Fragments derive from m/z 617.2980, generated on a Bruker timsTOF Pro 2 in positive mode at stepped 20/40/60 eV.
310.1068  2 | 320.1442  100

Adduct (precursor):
[2M+Na]+
Molecular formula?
C16H21F2NO2
